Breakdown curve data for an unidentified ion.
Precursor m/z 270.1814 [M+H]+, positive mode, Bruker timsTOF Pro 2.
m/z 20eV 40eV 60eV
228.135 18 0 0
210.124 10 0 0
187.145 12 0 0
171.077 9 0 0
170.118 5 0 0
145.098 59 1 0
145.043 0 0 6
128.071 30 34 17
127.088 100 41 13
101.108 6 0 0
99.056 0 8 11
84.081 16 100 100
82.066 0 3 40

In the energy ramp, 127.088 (C6H11N2O+) starts as the base peak and 84.081 (C5H10N+) ends as it.
1. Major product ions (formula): 228.135 C10H18N3O3+, 187.145 C9H19N2O2+, 145.098 C6H13N2O2+, 128.071 C6H10NO2+, 127.088 C6H11N2O+, 99.056 C4H7N2O+, 84.081 C5H10N+, 82.066 C5H8N+
2. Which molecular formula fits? C13H23N3O3
3. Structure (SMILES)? C1CN(C(=O)OC(C)C)CCC1NC(=O)NC1CC1
